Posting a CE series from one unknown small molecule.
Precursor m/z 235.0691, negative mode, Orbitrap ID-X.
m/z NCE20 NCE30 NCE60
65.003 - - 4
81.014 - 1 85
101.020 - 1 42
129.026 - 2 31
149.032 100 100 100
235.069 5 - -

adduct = [M-H]-
fragments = 129.026 C5H3F2N2-
formula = C9H11F3N2O2
smiles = Cc1cc(C(F)(F)F)nn1CC(C)C(=O)O
